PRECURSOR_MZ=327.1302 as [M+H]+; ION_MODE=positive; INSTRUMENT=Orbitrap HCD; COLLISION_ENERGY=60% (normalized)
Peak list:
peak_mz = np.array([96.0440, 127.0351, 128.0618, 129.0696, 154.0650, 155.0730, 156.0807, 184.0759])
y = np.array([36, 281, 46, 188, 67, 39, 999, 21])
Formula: C19H16F2N2O
Fragments: 156.0807 C11H10N+; 154.0650 C11H8N+; 127.0351 C7H5F2+
Name: N-[(2,5-DIFLUOROPHENYL)METHYL]-2-(1-PHENYL-1H-PYRROL-2-YL)ACETAMIDE
Smiles: O=C(Cc1cccn1-c1ccccc1)NCc1cc(F)ccc1F
